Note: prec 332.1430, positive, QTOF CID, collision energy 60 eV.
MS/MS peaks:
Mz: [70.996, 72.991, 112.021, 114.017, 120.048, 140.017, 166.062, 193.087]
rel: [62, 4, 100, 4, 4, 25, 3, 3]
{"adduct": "[M+H]+", "formula": "C17H21N3O2S", "smiles": "Cc1nc(C)sc1C(=O)N1CCN(c2ccccc2OC)CC1"}
